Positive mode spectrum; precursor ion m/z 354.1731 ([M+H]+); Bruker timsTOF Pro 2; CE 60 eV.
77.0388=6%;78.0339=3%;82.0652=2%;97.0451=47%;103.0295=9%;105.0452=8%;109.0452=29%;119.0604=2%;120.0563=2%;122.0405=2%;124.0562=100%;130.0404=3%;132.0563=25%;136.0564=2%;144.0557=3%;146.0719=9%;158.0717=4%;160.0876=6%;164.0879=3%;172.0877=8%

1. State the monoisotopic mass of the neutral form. 353.1652
2. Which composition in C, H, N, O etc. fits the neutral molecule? C19H20FN5O
3. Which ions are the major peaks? 158.0717 C9H8N3+; 130.0404 C7H4N3+; 124.0562 C7H7FN+; 109.0452 C7H6F+; 105.0452 C6H5N2+; 103.0295 C6H3N2+; 97.0451 C6H6F+; 77.0388 C6H5+
4. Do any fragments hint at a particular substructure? 109.0452 = fluorobenzyl, 77.0388 = phenyl
5. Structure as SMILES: N#Cc1cccnc1N1CCCN(C(C(N)=O)c2ccc(F)cc2)CC1
6. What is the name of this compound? 2-[4-(3-cyanopyridin-2-yl)-1,4-diazepan-1-yl]-2-(4-fluorophenyl)acetamide
